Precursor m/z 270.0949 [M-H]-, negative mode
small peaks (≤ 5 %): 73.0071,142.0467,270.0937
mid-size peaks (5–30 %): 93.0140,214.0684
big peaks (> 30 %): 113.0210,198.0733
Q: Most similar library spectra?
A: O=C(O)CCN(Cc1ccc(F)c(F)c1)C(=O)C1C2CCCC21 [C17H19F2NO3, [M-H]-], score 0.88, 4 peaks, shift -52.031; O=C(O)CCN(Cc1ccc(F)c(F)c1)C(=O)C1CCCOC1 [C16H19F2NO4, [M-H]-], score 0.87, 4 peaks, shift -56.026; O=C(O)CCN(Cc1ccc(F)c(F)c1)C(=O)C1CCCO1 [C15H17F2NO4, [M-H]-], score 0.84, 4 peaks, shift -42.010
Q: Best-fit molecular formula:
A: C13H15F2NO3
Q: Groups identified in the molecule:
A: carboxylic acid, amide, benzene ring, aryl fluoride
Q: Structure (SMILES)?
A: CCC(=O)N(CCC(=O)O)Cc1ccc(F)c(F)c1
Q: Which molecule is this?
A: 3-{N-[(3,4-difluorophenyl)methyl]propanamido}propanoic acid
Q: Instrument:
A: Bruker timsTOF Pro 2
Q: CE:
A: 20/40/60 eV combined
Q: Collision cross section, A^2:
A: 170.2
